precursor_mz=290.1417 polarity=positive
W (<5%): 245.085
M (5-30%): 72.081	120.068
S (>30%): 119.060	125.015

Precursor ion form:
[M+H]+
Composition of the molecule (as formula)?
C16H20ClN3
For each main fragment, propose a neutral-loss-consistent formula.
245.085 C14H14ClN2+; 125.015 C7H6Cl+; 120.068 C7H8N2+; 119.060 C7H7N2+; 72.081 C4H10N+
Losses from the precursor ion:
C2H7N (dimethylamine or ethylamine) to 245.085
Structure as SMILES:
CN(C)CCN(Cc1ccc(Cl)cc1)c1ccccn1
Best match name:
Chloropyramine
Instrument:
Orbitrap ID-X
Which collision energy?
60% (normalized)
